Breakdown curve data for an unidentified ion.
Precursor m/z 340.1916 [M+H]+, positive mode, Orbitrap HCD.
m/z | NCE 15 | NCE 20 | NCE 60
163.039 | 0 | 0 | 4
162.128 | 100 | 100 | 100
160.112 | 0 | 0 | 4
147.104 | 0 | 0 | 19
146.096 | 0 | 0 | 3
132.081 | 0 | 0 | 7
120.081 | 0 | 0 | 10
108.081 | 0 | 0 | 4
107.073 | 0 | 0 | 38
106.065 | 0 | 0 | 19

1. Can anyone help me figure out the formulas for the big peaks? 162.128 C11H16N+, 147.104 C10H13N+, 107.073 C7H9N+, 106.065 C7H8N+
2. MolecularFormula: C21H25NO3
3. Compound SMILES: COC(=O)c1ccc(C(=O)CC(Nc2ccc(C)cc2)C(C)C)cc1
